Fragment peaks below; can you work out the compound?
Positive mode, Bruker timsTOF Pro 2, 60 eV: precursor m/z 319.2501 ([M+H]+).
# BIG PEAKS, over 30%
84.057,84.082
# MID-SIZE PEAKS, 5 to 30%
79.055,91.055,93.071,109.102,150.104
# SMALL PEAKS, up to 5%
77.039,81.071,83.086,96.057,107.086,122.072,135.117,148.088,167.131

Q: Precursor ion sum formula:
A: C18H31N4O+
Q: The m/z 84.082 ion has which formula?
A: C5H10N+
Q: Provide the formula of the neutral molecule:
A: C18H30N4O
Q: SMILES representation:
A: Cc1nc(C2CCCCN2C(=O)CC(C)C2CCCCC2)n[nH]1
